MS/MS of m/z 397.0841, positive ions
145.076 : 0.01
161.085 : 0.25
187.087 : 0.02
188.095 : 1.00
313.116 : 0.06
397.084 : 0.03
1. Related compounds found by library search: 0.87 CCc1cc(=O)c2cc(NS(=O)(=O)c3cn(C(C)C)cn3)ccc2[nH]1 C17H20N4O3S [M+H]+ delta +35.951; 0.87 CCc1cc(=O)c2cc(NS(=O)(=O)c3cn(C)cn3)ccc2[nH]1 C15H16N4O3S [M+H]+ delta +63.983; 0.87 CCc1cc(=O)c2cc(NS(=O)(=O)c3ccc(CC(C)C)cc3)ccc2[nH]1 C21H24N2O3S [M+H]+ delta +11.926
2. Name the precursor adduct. [M+H]+
3. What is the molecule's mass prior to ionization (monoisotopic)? 396.0755
4. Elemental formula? C18H15F3N2O3S
5. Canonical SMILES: Cc1nc(-c2cccc(NS(=O)(=O)c3ccc(C(F)(F)F)cc3)c2)oc1C
6. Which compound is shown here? N-[3-(4,5-dimethyl-1,3-oxazol-2-yl)phenyl]-4-(trifluoromethyl)benzene-1-sulfonamide
7. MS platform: Bruker timsTOF Pro 2
8. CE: 40 eV
9. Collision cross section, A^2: 193.9
